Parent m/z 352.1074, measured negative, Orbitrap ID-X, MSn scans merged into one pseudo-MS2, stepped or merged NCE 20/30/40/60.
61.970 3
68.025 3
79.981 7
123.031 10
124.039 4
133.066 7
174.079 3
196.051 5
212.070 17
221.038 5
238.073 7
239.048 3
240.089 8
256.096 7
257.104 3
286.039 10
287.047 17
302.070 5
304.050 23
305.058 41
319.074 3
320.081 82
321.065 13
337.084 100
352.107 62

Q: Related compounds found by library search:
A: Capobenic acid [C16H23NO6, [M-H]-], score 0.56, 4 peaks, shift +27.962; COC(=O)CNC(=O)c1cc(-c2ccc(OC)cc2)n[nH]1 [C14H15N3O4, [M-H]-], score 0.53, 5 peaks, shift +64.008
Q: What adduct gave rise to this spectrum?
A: [M-H]-
Q: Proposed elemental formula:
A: C14H19N5O4S
Q: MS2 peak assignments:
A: 337.084 C13H15N5O4S-, 321.065 C13H13N4O4S-, 320.081 C13H14N5O3S-, 304.050 C12H10N5O3S-, 123.031 C4H3N4O-
Q: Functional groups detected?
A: methoxy, sulfonamide, benzene ring, pyrimidine
Q: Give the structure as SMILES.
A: COc1cc(C(C)C)c(Oc2cnc(N)nc2N)cc1S(N)(=O)=O
Q: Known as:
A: Gefapixant
